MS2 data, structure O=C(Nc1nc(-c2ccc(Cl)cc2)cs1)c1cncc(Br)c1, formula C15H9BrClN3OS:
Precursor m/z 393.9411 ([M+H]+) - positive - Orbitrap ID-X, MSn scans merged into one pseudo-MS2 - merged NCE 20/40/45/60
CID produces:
50.015 84
76.018 838 C5H2N+
77.026 72 C5H3N+
128.933 138
155.944 999 C5H3BrN+
173.955 365
183.939 858 C6H3BrNO+
214.952 161
393.942 716 C15H10BrClN3OS+
